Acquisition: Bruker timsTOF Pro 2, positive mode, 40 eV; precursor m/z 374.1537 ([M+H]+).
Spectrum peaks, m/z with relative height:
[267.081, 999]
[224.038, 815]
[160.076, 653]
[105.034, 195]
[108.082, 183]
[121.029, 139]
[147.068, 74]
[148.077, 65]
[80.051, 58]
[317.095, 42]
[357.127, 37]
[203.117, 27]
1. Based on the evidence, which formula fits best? C19H23N3O3S
2. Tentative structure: C=CCNS(=O)(=O)c1ccc(C(=O)N2CCn3cccc3C2CC)cc1
